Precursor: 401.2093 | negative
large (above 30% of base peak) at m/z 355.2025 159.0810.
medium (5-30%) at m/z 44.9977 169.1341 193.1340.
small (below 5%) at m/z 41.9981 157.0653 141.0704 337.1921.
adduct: [M+HCOO]-
formula: C21H28N2O3
precursor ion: C22H29N2O5-
fragments: 355.2025 C21H27N2O3-; 193.1340 C11H17N2O-; 169.1341 C9H17N2O-; 159.0810 C11H11O-; 157.0653 C11H9O-; 141.0704 C11H9-; 41.9981 CNO-
smiles: CC1(C)CCC(NC(=O)C2CC23CCOc2ccccc23)(C(N)=O)CC1
instrument: Orbitrap ID-X
collision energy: merged NCE 15/20/60
